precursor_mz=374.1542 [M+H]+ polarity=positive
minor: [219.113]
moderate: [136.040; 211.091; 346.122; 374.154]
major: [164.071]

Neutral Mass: 373.1460
Formula: C19H23N3O3S
Fragments: 346.122 C17H20N3O3S+; 219.113 C12H15N2O2+; 211.091 C10H15N2OS+; 164.071 C9H10NO2+; 136.040 C7H6NO2+
Neutral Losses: C2H4 (ethylene) to 346.122
Groups: amide; pyridine; piperidine; thiophene
Smiles: CCOc1nc(C)ccc1C(=O)N1CCC(NC(=O)c2ccsc2)CC1
Instrument: Bruker timsTOF Pro 2
Collision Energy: 20 eV
Ccs: 194.4
